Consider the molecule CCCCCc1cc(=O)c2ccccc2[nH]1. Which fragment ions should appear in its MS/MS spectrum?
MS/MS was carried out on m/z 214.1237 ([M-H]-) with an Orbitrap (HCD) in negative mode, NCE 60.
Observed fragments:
157.0524   100.0 C10H7NO-
214.1227   22.6 C14H16NO-
158.0602   14.0 C10H8NO-
170.0603   10.4 C11H8NO-
143.0369   8.0 C9H5NO-
144.0447   4.7 C9H6NO-
115.0421   3.4 C8H5N-
129.0576   3.2 C9H7N-
65.9979   2.7
212.1072   2.1
